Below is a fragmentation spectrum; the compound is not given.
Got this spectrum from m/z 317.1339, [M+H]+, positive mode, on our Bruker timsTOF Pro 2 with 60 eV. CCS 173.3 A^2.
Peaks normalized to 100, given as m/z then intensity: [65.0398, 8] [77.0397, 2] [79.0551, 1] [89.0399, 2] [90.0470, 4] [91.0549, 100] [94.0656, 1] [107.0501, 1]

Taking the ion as [M+H]+, the neutral mass is 317.1339 - 1.0073 = 316.1266 Da.
Mass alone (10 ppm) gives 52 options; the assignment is C14H21FN2O3S, error +2.9 ppm, RDBE 5.
Consistent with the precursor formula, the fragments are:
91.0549 C4H8FO+, loss of C10H14N2O2S
90.0470 C4H7FO+, loss of C10H15N2O2S
Fragment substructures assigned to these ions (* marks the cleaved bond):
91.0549 *C(F)CC(*)CO
90.0470 *C(F)CC(*)CO
Conclusion: 3-{[(2S,4S)-4-fluoro-2-(hydroxymethyl)pyrrolidin-1-yl]methyl}-N,N-dimethylbenzene-1-sulfonamide, C14H21FN2O3S, CN(C)S(=O)(=O)c1cccc(CN2CC(F)CC2CO)c1.
